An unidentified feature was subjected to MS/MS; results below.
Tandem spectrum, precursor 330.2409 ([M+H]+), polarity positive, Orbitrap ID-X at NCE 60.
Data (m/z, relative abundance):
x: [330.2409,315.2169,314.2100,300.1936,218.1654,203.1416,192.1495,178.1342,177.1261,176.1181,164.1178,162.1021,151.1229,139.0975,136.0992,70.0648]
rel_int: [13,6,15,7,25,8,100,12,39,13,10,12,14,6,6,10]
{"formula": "C17H27N7", "groups": "tertiary amine; aniline nitrogen; piperazine; pyrimidine", "smiles": "C1CN(CCn2nccn2)CCN1c1cc(C(C)(C)C)nc(C)n1"}
